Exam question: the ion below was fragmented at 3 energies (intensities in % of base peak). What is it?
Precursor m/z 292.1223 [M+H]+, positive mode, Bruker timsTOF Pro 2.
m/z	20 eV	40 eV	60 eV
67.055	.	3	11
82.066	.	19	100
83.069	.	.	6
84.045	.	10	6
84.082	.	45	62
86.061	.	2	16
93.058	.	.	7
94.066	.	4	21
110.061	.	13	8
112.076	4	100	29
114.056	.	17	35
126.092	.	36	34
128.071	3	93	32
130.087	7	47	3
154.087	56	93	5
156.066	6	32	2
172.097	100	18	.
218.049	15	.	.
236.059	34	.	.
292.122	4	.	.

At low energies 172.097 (C8H14NO3+) dominates the spectrum; 82.066 (C5H8N+) does so at high energies.
{"fragments": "236.059 C8H14NO5S+; 218.049 C8H12NO4S+; 172.097 C8H14NO3+; 156.066 C7H10NO3+; 154.087 C8H12NO2+; 130.087 C6H12NO2+; 128.071 C6H10NO2+; 126.092 C7H12NO+", "formula": "C12H21NO5S", "smiles": "C1CC(C(=O)O)CCN1C(=O)CS(=O)(=O)C(C)(C)C"}
